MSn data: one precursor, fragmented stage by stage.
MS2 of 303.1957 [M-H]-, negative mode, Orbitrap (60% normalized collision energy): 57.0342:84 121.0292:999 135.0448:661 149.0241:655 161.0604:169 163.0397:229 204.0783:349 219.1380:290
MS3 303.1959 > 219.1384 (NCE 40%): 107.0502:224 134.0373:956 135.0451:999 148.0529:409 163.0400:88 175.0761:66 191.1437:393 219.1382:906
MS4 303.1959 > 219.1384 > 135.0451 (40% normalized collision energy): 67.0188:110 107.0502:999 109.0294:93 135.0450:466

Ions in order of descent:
C19H27O3- -(C5H8O)-> C14H19O2- -(C6H12)-> C8H7O2-
Formula	C19H28O3
Class	Quinone and hydroquinone lipids
Name	Flavoglaucin
Smiles	CCCCCCCc1c(O)cc(CC=C(C)C)c(O)c1C=O
Main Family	Trichocomaceae
